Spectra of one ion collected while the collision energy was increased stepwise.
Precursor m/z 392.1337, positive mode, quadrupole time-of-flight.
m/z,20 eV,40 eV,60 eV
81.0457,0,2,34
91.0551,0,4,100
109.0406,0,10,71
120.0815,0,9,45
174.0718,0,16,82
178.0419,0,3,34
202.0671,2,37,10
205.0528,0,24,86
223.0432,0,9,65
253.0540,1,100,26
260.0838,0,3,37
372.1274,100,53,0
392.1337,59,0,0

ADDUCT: [M+H]+
FORMULA: C18H16F3N5O2
SMILES: COc1ccc(-n2ncc(C(=O)N(C)c3cccc(C)c3)c2C(F)(F)F)nn1
